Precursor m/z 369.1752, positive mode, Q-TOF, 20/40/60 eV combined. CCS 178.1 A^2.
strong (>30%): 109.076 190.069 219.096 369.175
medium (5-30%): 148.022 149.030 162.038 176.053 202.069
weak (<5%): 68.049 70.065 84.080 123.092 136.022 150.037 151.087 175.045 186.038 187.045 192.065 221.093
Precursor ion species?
[M+H]+
Give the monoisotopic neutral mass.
368.1671
Formulas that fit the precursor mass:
C11H25ClN8O4 (-2.2 ppm), C20H24N4OS (+2.3 ppm), C16H32O5S2 (-3.2 ppm), C12H28N6O3S2 (+4.1 ppm); 70 CHNOPSFCl formulas within 10 ppm
Deduce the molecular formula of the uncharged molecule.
C20H24N4OS
Elemental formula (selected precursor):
C20H25N4OS+
Identify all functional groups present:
amide; benzene ring; piperidine; pyrazole; thiazole
Suggested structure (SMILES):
Cc1nn(C)cc1CCC(=O)N1CCCC(c2nc3ccccc3s2)C1
